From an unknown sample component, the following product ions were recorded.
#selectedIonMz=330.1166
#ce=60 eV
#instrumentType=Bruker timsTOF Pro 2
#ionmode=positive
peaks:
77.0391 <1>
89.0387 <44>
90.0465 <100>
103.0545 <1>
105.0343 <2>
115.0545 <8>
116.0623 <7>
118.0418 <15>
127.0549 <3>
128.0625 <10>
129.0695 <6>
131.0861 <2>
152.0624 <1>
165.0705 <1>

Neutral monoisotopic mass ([M+H]+): 330.1166 - 1.0073 = 329.1093 Da
57 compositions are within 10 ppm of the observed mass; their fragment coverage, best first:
C18H17ClFN3 -0.5 ppm, 100%
C18H19NO3S +2.3 ppm, 100%
C19H12FN5 +5.0 ppm, 100%
No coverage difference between C18H19NO3S and C19H12FN5 was observed; formula = C18H19NO3S (+2.3 ppm, RDBE 10).
Peak-by-peak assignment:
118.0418 C8H6O+, loss of C10H14NO2S
90.0465 C7H6+, loss of C11H14NO3S
89.0387 C7H5+, loss of C11H15NO3S
Substructures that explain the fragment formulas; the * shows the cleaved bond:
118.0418 *Cc1cccc(C(*)=O)c1
90.0465 *Cc1cccc(*)c1
89.0387 *Cc1cccc(*)c1
Assigned: 3-[(benzenesulfonyl)methyl]-N-cyclopropyl-N-methylbenzamide / C18H19NO3S / CN(C(=O)c1cccc(CS(=O)(=O)c2ccccc2)c1)C1CC1
